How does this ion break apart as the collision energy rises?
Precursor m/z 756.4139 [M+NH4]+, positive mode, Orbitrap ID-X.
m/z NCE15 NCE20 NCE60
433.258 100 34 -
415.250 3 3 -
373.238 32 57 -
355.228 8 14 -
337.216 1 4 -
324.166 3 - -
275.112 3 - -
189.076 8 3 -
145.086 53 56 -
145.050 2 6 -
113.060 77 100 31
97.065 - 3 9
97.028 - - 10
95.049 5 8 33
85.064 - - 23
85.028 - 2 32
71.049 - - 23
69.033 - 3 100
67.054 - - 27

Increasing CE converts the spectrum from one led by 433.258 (C25H37O6+) to one led by 69.033 (C4H5O+).
- Molecular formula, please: C38H58O14
- npclassifier: Terpenoids > Steroids
- Proper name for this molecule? Urechitoxin
- Please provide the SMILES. COC1CC(OC2CCC3(C)C(CCC4C3CCC3(C)C(C5=CC(=O)OC5)C(OC(C)=O)CC43O)C2)OC(C)C1OC1OC(CO)C(O)C(O)C1O
